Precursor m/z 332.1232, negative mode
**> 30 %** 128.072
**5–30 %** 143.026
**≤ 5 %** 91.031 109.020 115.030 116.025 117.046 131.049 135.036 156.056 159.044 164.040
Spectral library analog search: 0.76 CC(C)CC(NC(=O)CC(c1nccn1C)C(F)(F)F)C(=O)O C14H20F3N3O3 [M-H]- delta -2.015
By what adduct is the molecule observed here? [M-H]-
What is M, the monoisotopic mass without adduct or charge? 333.1300
Deduce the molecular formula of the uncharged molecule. C14H18F3N3O3
Major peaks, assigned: 135.036 C7H4FN2-, 128.072 C6H10NO2-, 115.030 C7H3N2-
Which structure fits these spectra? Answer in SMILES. Cn1ccnc1C(CC(=O)N1CCCCC1C(=O)O)C(F)(F)F
Instrument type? Bruker timsTOF Pro 2
CE: 60 eV
Collision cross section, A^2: 168.8
